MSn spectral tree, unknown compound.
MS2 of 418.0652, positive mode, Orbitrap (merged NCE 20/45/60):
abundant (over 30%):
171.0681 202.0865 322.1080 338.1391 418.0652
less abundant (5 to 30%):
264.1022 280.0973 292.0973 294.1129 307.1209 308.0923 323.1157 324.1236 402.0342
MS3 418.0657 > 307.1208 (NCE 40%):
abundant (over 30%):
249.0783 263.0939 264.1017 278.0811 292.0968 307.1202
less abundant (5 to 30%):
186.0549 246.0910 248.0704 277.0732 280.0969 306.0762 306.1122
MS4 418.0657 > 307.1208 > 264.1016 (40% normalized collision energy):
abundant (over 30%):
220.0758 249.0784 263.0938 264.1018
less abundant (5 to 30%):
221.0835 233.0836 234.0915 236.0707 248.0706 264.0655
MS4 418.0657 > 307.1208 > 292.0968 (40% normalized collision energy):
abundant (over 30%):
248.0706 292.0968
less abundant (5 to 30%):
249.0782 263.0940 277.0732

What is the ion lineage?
C20H21BrNO4+ -(CH4BrO)-> C19H17NO3+ -(C2H3O)-> C17H14NO2+
C20H21BrNO4+ -(CH4BrO)-> C19H17NO3+ -(CH3)-> C18H14NO3+
Which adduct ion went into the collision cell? [M+H]+
Anyone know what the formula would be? C20H20BrNO4
Likely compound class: Organoheterocyclic compounds > Isoquinolines and derivatives > Benzylisoquinolines
Identify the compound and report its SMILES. c1c(OC)c(OC)cc2c(Cc3cc(OC)c(OC)cc3Br)nccc12
